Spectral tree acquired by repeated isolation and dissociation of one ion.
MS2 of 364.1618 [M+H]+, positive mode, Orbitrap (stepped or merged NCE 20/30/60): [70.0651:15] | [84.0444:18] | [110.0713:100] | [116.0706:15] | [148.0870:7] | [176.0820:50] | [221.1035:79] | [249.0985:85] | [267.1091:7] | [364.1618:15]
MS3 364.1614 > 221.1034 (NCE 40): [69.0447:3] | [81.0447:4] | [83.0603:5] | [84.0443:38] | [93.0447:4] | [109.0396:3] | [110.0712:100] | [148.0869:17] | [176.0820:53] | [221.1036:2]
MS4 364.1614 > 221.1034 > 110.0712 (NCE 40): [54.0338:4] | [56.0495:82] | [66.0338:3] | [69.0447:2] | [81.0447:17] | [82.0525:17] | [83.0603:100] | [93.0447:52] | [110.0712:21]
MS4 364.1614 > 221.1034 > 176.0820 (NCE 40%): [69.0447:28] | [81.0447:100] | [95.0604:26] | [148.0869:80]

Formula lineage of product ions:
C16H22N5O5+ -(C6H9NO3)-> C10H13N4O2+ -(C5H5NO2)-> C5H8N3+
C16H22N5O5+ -(C6H9NO3)-> C10H13N4O2+ -(CH3NO)-> C9H10N3O+
1. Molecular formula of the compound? C16H21N5O5
2. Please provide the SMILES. O=C1CCC(C(=O)NC(Cc2cnc[nH]2)C(=O)N2CCCC2C(=O)O)N1
3. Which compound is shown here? Pglu-his-pro
